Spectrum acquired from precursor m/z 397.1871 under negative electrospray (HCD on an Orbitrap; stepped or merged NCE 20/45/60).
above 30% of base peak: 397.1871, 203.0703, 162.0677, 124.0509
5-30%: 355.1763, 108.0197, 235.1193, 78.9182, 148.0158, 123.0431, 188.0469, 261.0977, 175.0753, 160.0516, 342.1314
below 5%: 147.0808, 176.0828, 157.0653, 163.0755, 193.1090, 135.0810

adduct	[M-H]-
neutral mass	398.1954
candidate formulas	C13H30N6O6S (-0.9 ppm), C9H26F4N10OS (-1.0 ppm), C21H29ClF2N2O (+1.8 ppm), C21H26N4O4 (-2.6 ppm), C20H34Cl2F2O (-2.8 ppm); 46 CHNOPSFCl formulas within 5 ppm
formula	C21H26N4O4
precursor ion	C21H25N4O4-
fragments	355.1763 C19H23N4O3-, 235.1193 C11H15N4O2-, 203.0703 C12H11O3-, 124.0509 C5H6N3O-, 108.0197 C4H2N3O-
neutral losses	C2H2O (ketene) to 355.1763
smiles	O=C(C)Nc1cnn(C2CCN(C(=O)COc3cccc4c3OC(C)(C)C4)C2)c1
